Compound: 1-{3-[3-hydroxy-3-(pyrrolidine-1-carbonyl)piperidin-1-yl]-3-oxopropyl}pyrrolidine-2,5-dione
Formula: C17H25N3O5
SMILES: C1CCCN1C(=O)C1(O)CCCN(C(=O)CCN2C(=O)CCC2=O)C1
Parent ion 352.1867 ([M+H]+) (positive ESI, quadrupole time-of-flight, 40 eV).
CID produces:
Intense (above 30% of base peak): m/z 199.1445 [C10H19N2O2+]; 154.0502 [C7H8NO3+]; 110.0605 [C6H8NO+]; 98.0602 [C5H8NO+]
Moderate (5-30%): m/z 181.1337 [C10H17N2O+]; 126.0552 [C6H8NO2+]; 100.0757 [C5H10NO+]; 72.0811 [C4H10N+]
